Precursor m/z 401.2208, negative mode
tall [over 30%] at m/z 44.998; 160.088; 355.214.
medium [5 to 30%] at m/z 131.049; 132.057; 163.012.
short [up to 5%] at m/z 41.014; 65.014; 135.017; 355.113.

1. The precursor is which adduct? [M+HCOO]-
2. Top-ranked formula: C20H28N4O2
3. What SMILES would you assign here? CCn1ncc2cc(C(=O)NC3CCC4(CCOCC4)CC3)c(C)nc21
4. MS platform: Orbitrap ID-X, MSn scans merged into one pseudo-MS2
5. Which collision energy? stepped or merged NCE 15/20/40/60
